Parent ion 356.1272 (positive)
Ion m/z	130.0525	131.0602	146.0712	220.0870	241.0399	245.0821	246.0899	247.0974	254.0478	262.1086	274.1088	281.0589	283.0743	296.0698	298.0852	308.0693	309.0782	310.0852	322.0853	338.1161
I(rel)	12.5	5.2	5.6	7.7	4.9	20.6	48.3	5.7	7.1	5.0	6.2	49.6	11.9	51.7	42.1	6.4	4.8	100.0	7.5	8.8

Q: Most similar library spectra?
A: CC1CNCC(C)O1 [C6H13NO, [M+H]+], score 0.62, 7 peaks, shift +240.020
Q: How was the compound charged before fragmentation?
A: [M+H]+
Q: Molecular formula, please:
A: C18H18ClN5O
Q: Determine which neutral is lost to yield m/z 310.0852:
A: C2H6O
Q: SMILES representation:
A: OCCCNc1cc(-c2ccnc(Nc3cccc(Cl)c3)n2)ccn1
Q: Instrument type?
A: Orbitrap ID-X
Q: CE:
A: NCE 60
